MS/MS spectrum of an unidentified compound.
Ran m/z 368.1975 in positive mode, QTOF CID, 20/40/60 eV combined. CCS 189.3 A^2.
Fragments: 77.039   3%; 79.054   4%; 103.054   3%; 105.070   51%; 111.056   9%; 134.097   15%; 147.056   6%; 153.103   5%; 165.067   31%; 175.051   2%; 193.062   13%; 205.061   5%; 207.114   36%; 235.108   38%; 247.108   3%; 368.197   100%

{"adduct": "[M+H]+", "formula": "C21H25N3O3", "smiles": "CCCn1cc(NC(=O)C2CC(=O)N(CCc3ccccc3)C2)ccc1=O"}
